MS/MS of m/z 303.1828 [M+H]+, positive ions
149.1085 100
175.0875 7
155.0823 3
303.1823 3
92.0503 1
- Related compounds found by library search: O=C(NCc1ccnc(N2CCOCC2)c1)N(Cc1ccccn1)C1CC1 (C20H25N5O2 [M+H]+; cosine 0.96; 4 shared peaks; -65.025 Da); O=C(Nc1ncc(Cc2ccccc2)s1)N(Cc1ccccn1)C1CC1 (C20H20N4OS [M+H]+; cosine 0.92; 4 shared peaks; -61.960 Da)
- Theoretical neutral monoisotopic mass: 302.1743
- Formulas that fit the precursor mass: C16H22N4O2 (+4.1 ppm), C11H22F4N4O (+8.4 ppm), C15H26O6 (+8.6 ppm), C13H23F5N2 (-8.7 ppm), C9H19FN10O (+9.2 ppm); 18 CHNOPSFCl formulas within 10 ppm
- What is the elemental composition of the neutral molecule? C16H22N4O2
- What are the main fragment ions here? 175.0875 C10H11N2O+; 155.0823 C7H11N2O2+; 149.1085 C9H13N2+
- Canonical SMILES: O=C1NCCCCC1NC(=O)N(Cc1ccccn1)C1CC1
- Any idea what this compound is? 3-cyclopropyl-1-(2-oxoazepan-3-yl)-3-[(pyridin-2-yl)methyl]urea
- Which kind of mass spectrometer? Bruker timsTOF Pro 2
- Which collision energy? 20 eV
